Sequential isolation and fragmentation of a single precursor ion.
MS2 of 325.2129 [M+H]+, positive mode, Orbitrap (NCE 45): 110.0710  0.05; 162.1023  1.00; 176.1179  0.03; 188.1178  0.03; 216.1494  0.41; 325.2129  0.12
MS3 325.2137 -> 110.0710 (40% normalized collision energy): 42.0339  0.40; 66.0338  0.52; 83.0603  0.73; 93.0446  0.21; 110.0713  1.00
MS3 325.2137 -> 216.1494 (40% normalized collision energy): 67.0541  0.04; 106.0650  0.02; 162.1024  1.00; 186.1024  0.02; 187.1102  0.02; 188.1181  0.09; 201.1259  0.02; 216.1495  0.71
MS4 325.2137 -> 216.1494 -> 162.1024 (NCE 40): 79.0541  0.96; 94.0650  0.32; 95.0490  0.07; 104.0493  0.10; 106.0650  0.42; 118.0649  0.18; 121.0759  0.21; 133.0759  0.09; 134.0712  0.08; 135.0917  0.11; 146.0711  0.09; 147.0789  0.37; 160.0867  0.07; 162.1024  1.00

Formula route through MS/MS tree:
C18H25N6+ -(C13H17N3)-> C5H8N3+
C18H25N6+ -(C5H7N3)-> C13H18N3+ -(C4H6)-> C9H12N3+
What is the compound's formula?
C18H24N6
Inferred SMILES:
Cc1cc(NC2CCN(c3ncnc4c3CCCC4)CC2)ncn1
